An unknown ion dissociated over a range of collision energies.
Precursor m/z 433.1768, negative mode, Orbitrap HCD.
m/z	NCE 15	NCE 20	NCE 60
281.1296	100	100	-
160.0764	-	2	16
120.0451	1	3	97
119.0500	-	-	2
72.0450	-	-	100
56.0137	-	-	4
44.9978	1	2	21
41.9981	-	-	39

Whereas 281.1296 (C17H17N2O2-) is the most intense fragment under gentle conditions, 72.0450 (C3H6NO-) prevails under harsh ones.
How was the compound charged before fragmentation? [M+HCOO]-. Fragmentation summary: 281.1296 C17H17N2O2-; 160.0764 C10H10NO-; 120.0451 C7H6NO-; 72.0450 C3H6NO-; 41.9981 CNO-. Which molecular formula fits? C24H24N2O3. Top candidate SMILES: CN(Cc1ccc(O)cc1)C(=O)CC(NC(=O)c1ccccc1)c1ccccc1.
